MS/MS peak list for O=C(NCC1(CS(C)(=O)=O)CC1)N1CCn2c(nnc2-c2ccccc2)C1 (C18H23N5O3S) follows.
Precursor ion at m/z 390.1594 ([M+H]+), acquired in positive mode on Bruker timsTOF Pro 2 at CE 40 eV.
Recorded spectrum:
201.1146:100[C11H13N4+] 199.0987:49[C11H11N4+] 158.0723:40[C9H8N3+] 390.1608:33[C18H24N5O3S+] 227.0935:19[C12H11N4O+] 184.0878:12[C11H10N3+] 310.1668:11[C17H20N5O+] 244.1199:9[C12H14N5O+] 104.0501:6 282.1355:5[C15H16N5O+] 172.0877:4[C10H10N3+] 173.0950:4
Ion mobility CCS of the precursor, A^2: 184.4
